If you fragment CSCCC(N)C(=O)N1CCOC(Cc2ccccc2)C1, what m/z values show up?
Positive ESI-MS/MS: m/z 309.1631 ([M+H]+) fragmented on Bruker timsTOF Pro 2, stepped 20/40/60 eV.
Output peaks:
74.0602 5
91.0544 44
104.0531 82
117.0702 13
178.1231 100
261.1599 24
309.1640 24
CCS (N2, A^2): 170.5
